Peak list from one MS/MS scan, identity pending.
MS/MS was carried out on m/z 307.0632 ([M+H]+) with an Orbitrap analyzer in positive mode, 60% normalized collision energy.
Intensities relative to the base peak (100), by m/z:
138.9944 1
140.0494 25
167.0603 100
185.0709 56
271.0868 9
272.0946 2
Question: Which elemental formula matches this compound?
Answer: C18H11ClN2O
Question: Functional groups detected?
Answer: ketone, benzene ring, pyridine, indole, aryl chloride
Question: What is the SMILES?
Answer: O=C(c1ccccc1Cl)c1nccc2c1[nH]c1ccccc12
